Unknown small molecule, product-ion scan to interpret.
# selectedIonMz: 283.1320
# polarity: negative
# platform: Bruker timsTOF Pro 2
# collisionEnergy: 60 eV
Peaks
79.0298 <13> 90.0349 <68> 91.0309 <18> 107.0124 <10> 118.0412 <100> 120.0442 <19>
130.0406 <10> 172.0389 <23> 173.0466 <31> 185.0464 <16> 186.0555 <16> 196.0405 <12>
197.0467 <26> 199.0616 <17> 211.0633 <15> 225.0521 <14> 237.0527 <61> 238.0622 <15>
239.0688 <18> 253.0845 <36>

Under [M-H]-, neutral M equals 283.1320 + 1.0073 = 284.1393 Da.
How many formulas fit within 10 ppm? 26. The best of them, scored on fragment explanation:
C14H16N6O +2.5 ppm, 89%
C14H24N2S2 +4.2 ppm, 74%
C13H20N2O5 +7.2 ppm, 75%
Result: C14H16N6O explains the most MS/MS signal at +2.5 ppm, RDBE 10.
Formulas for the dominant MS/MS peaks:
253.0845 C12H9N6O-, loss of C2H6
239.0688 C11H7N6O-, loss of C3H8
238.0622 C11H6N6O-, loss of C3H9
225.0521 C10H5N6O-, loss of C4H10
173.0466 C8H5N4O-, loss of C6H10N2
91.0309 C5H3N2-, loss of C9H12N4O
90.0349 C6H4N-, loss of C8H11N5O
79.0298 C4H3N2-, loss of C10H12N4O
Suggested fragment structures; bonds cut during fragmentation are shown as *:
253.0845 *Cn1nccc1C=Cc1nc2c(cnn2C)c(=O)[nH]1
239.0688 *n1nccc1C=Cc1nc2c(cnn2C)c(=O)[nH]1
238.0622 *Cn1nccc1C=Cc1nc2c(cnn2*)c(=O)[nH]1
225.0521 *n1nccc1C=Cc1nc2c(cnn2*)c(=O)[nH]1
The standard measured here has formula C14H16N6O and structure c1(=O)[nH]c(C=Cc2ccnn2CCC)nc2c1cnn2C.
